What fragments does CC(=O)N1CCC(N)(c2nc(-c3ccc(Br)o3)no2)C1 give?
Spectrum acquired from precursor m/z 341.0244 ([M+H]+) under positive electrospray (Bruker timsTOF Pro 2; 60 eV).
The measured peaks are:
83.0632 7
84.0452 5
85.0772 100
93.0464 5
96.0435 5
109.0164 3
134.0722 5
136.0630 2
146.0727 3
158.9553 5
161.0708 5
184.9346 3
